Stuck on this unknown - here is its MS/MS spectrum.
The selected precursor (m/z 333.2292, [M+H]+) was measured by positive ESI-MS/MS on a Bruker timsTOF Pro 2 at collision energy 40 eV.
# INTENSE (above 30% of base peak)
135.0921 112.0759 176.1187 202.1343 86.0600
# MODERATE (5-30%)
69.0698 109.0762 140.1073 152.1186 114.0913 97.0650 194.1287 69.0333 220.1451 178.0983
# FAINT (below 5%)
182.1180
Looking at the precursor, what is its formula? C18H29N4O2+. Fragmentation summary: 176.1187 C10H14N3+, 135.0921 C8H11N2+, 112.0759 C6H10NO+. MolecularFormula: C18H28N4O2. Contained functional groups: amide, aniline nitrogen, pyridine. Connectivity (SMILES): Cc1cccc(NCCNC(=O)CC(C)NC(=O)C2CCCC2)n1.
